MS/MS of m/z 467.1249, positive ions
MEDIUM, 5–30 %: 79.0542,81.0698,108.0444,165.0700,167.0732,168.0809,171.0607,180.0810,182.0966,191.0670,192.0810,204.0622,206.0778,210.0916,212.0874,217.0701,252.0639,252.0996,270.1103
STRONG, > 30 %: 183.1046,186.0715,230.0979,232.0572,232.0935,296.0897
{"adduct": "[M+H]+", "formula": "C22H21F3N2O4S", "fragments": "296.0897 C15H13F3NO2+, 232.0935 C14H12F2N+, 232.0572 C13H8F2NO+, 230.0979 C14H13FNO+, 210.0916 C14H12NO+", "rdbe": "12", "class": "Benzenoids > Benzene and substituted derivatives > Anilides", "smiles": "Cc1c(C(=O)Nc2ccc(S(C)(=O)=O)cc2)cn(CCO)c1-c1ccccc1C(F)(F)F", "name": "Esaxerenone", "instrument": "Orbitrap ID-X", "collision_energy": "NCE 60"}
